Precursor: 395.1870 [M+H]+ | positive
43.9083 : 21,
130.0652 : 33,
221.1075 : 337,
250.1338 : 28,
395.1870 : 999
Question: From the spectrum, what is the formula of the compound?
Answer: C25H22N4O
Question: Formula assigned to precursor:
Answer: C25H23N4O+
Question: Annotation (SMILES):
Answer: n1c(C(Cc2ccccc2)NC(=O)Cn2ccc3ccccc32)[nH]c2ccccc12
Question: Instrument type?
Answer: Orbitrap ID-X
Question: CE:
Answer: NCE 20%
